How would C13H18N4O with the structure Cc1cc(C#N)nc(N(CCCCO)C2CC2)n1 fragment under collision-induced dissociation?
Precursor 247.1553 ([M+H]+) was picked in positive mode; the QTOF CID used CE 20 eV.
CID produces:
peak 135.0672 0.02 C6H7N4+
peak 147.0676 0.18 C7H7N4+
peak 175.0985 1.00 C9H11N4+
peak 187.0990 0.08 C10H11N4+
peak 189.1146 0.35 C10H13N4+
peak 229.1456 0.04 C13H17N4+
peak 247.1564 0.11 C13H19N4O+
